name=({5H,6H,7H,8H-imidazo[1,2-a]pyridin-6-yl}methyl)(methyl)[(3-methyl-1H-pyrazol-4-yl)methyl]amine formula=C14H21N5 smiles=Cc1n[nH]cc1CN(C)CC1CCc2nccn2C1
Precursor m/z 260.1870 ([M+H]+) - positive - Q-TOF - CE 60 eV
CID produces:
{66.034, 5}[C4H4N+] {68.050, 14}[C4H6N+] {81.045, 3}[C4H5N2+] {95.061, 100}[C5H7N2+]
{121.076, 8}[C7H9N2+]
CCS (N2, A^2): 156.7
